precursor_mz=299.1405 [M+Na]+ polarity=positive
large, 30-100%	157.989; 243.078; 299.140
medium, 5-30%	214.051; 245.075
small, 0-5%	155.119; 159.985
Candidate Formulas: C10H18F2N6O (+1.0 ppm), C12H24N2O3S (+1.9 ppm), C10H21FN6S (-7.1 ppm), C12H21FN2O4 (+9.9 ppm); 14 CHNOPSFCl formulas within 10 ppm
Formula: C12H24N2O3S
Name: 1-cyclopropyl-1-ethyl-3-[2-(2-methylpropane-2-sulfonyl)ethyl]urea
Smiles: CCN(C(=O)NCCS(=O)(=O)C(C)(C)C)C1CC1
Instrument: Bruker timsTOF Pro 2
Collision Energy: stepped 20/40/60 eV
Ccs: 169.8
